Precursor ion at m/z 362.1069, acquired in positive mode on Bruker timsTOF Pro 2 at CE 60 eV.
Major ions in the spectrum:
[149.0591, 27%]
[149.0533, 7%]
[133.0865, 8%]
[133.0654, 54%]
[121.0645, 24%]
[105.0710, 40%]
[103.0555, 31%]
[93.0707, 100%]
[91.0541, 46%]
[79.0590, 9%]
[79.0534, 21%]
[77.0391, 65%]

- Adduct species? [M+H]+
- Which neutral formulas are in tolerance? C9H24N5O4PS2 (-3.1 ppm), C18H19NO5S (+3.4 ppm), C11H19F3N3O5P (-5.0 ppm), C11H14ClF2N9O (+5.1 ppm), C11H22ClF2N5S2 (+6.4 ppm); 96 CHNOPSFCl formulas within 10 ppm
- Predicted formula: C18H19NO5S
- Which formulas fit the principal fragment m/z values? 149.0591 C9H9O2+; 133.0654 C9H9O+; 121.0645 C8H9O+; 105.0710 C8H9+; 103.0555 C8H7+; 93.0707 C7H9+; 91.0541 C7H7+; 77.0391 C6H5+
- Rings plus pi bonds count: 10
- Which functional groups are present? carboxylic acid, sulfonamide, benzene ring
- Molecular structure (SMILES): c1(CNS(=O)(=O)c2ccc3c(c2)CC(C)O3)ccccc1CC(=O)O
